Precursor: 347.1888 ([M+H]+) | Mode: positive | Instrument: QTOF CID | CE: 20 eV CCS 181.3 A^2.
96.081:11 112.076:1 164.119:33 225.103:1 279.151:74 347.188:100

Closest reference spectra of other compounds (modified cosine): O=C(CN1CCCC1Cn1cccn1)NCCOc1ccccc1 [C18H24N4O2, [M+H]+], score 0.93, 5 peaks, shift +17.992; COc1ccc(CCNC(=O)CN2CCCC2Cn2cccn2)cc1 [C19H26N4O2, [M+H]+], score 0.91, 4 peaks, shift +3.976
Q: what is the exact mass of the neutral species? 346.1805
Composition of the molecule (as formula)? C18H23FN4O2
Assign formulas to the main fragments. 279.151 C15H20FN2O2+; 164.119 C9H14N3+; 96.081 C6H10N+
Assign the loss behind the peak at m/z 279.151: C3H4N2
Annotated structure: C(C1CCCN1CC(=O)NCCOc1ccc(F)cc1)n1cccn1
